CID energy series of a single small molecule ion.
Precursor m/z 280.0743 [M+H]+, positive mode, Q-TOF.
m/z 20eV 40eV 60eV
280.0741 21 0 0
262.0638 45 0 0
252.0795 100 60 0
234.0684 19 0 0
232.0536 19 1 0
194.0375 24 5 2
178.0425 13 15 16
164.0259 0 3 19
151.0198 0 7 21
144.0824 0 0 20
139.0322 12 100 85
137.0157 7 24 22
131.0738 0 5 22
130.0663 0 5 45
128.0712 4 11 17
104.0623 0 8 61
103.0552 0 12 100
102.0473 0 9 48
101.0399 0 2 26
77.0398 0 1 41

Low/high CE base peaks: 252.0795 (C13H15ClNO2+) / 103.0552 (C8H7+).
{"fragments": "262.0638 C14H13ClNO2+; 252.0795 C13H15ClNO2+; 234.0684 C13H13ClNO+; 232.0536 C13H11ClNO+; 194.0375 C10H9ClNO+; 178.0425 C10H9ClN+; 164.0259 C9H7ClN+; 144.0824 C10H10N+", "formula": "C14H14ClNO3", "smiles": "O=C(O)C1CCN(C(=O)C2Cc3ccc(Cl)cc32)C1"}
